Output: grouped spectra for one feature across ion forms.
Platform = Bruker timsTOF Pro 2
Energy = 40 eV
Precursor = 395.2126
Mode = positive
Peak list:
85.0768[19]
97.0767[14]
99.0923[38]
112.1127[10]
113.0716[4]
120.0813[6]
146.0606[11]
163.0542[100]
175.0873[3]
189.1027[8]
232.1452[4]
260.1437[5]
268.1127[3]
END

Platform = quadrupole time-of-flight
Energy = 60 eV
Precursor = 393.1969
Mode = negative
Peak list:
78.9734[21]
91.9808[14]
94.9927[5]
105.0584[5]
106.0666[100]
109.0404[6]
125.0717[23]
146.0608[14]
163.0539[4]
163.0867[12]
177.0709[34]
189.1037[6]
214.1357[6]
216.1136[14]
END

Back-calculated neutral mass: 394.2053 from 395.2126 as [M+H]+; 394.2042 from 393.1969 as [M-H]-.
Formula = C19H30N4O3S
Fragments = from the [M-H]- precursor, 216.1136 C12H14N3O-, 125.0717 C6H9N2O-, 106.0666 C7H8N-, 91.9808 CH2NO2S-, 78.9734 HNO2S-
Smiles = Cc1cccc(NC(=O)CN2CCN(S(=O)(=O)N3CCCCCC3)CC2)c1
